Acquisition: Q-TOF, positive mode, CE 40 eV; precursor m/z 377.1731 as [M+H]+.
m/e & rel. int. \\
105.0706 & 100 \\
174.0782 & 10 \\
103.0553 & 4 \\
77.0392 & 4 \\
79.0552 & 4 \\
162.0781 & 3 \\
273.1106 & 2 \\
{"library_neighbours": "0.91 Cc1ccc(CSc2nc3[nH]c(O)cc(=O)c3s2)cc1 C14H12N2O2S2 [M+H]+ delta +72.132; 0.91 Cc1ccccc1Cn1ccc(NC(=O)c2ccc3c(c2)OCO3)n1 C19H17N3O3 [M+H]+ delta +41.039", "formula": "C20H20N6O2", "precursor_ion": "C20H21N6O2+", "fragments": "174.0782 C8H8N5+, 162.0781 C7H8N5+, 105.0706 C8H9+, 103.0553 C8H7+, 79.0552 C6H7+, 77.0392 C6H5+", "smiles": "Cc1ccc(CN2C(=O)CCC2C(=O)Nc2cnn(-c3ncccn3)c2)cc1"}
